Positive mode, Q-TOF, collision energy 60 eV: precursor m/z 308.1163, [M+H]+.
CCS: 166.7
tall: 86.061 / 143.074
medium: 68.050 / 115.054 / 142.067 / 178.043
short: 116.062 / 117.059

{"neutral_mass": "307.1088", "formula": "C15H18ClN3O2", "smiles": "O=C(NCCc1c[nH]c2ccc(Cl)cc12)C1CC(O)CN1"}
